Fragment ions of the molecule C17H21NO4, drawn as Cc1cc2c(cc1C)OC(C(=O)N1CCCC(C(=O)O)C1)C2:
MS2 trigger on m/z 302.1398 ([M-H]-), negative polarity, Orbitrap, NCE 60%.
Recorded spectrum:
{"peaks": [[145.065, 9], [147.081, 100], [171.069, 2], [172.076, 6]]}
